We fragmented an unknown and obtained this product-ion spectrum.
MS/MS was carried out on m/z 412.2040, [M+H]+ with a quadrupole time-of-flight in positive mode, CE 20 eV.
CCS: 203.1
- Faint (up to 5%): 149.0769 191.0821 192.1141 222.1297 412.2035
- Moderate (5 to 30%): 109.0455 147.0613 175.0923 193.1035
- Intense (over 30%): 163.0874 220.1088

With [M+H]+ as the ion type, we get M = 412.2040 - 1.0073 = 411.1967.
Accurate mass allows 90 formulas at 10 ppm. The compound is C23H26FN3O3 (+2.2 ppm, 12 rings plus double bonds).
Annotated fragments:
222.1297 C13H17FNO+, loss of C10H10N2O2
193.1035 C12H14FO+, loss of C11H13N3O2
175.0923 C12H12F+, loss of C11H15N3O3
147.0613 C10H8F+, loss of C13H19N3O3
109.0455 C7H6F+, loss of C16H21N3O3; fluorobenzyl
Matched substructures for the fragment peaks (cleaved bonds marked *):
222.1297 *CNC1(Cc2ccc(F)cc2)CCOCC1
193.1035 *C1(Cc2ccc(F)cc2)CCOCC1
109.0455 *Cc1ccc(F)cc1
In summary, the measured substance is COc1cc(-c2noc(CNC3(Cc4ccc(F)cc4)CCOCC3)n2)ccc1C, of composition C23H26FN3O3.
